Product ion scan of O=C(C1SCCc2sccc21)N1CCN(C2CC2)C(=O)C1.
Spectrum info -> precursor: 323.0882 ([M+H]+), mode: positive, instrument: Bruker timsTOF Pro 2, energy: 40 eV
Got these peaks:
s, above 30% of base peak:
154.9993
m, 5-30%:
121.0115, 122.0192
w, below 5%:
84.0814, 111.0269, 113.1079
CCS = 173.1
